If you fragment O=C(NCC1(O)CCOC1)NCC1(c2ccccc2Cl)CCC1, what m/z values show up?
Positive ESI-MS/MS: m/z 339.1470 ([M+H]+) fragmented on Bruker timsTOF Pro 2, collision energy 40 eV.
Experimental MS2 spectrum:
strong (>30%): 83.0507 [C5H7O+] 100.0767 [C5H10NO+] 125.0163 [C7H6Cl+]
medium (5-30%): 70.0666 [C4H8N+] 71.0506 [C4H7O+] 82.0665 [C5H8N+] 118.0873 [C5H12NO2+]
weak (<5%): 179.0630 [C11H12Cl+]
